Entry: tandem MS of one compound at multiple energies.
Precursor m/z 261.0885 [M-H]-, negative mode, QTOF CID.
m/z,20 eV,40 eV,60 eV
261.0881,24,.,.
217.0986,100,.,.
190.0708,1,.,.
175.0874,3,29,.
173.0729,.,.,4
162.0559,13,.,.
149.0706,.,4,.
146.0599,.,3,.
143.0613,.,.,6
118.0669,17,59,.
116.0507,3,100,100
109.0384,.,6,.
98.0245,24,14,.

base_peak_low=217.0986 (C12H13N2O2-); base_peak_high=116.0507 (C8H6N-)
FRAGMENTS	217.0986 C12H13N2O2-, 175.0874 C10H11N2O-, 162.0559 C9H8NO2-, 118.0669 C8H8N-, 116.0507 C8H6N-, 98.0245 C4H4NO2-
FORMULA	C13H14N2O4
SMILES	CC(=O)NCC(=O)N1CCc2cc(C(=O)O)ccc21
